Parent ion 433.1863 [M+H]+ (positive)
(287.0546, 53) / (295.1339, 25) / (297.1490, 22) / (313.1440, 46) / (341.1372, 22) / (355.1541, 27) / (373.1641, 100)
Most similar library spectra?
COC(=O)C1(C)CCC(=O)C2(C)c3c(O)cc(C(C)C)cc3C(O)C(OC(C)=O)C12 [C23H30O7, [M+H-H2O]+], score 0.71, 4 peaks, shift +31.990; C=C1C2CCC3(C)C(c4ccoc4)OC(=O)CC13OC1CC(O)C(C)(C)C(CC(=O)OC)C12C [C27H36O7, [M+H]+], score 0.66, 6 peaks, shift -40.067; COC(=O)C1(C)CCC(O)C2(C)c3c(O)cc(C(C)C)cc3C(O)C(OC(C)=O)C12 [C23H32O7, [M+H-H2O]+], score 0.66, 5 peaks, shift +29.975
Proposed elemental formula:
C23H28O8
Exercise: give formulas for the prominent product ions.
373.1641 C21H25O6+, 355.1541 C21H23O5+, 341.1372 C20H21O5+, 313.1440 C19H21O4+, 297.1490 C19H21O3+, 295.1339 C19H19O3+
What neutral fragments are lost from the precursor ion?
C2H4O2 (acetic acid) to 373.1641
Is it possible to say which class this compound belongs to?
Lipids and lipid-like molecules > Prenol lipids
Origin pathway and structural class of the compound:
Terpenoids / Diterpenoids
Which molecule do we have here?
Salvinorin A
Inferred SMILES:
C1C(c2ccoc2)OC(=O)C2CCC3(C)C(C(=O)OC)CC(OC(C)=O)C(=O)C3C12C
Most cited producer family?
Lamiaceae
Instrument:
Orbitrap ID-X
Which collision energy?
NCE 20
